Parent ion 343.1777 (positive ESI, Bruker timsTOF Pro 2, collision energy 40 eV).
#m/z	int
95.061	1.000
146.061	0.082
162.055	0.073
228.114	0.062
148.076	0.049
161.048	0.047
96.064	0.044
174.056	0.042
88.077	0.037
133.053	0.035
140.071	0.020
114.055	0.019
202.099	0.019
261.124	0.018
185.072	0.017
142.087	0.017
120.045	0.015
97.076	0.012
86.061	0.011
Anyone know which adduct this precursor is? [M+H]+. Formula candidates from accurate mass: C9H27N8O2PS (-3.2 ppm), C18H22N4O3 (+3.6 ppm), C13H23ClN8O (+6.1 ppm), C12H27FN4O4S (-9.6 ppm); 46 CHNOPSFCl formulas within 10 ppm. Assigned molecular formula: C18H22N4O3. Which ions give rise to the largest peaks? 228.114 C13H14N3O+; 162.055 C9H8NO2+; 148.076 C9H10NO+; 146.061 C9H8NO+; 95.061 C5H7N2+. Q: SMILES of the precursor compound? C1CN(C(=O)C2CN(Cc3ccnn3C)c3ccccc3O2)CCO1.
